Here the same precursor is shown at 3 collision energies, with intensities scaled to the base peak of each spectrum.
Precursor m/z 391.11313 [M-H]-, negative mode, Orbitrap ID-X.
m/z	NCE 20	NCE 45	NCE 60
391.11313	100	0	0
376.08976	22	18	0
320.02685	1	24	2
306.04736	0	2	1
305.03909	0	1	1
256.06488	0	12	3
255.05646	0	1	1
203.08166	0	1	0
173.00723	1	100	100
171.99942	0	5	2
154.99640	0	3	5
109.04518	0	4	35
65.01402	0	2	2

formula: C19H21FN2O4S
smiles: Cc1cc(F)ccc1S(=O)(=O)Nc1ccc2c(c1)N(C)C(=O)C(C)(C)CO2
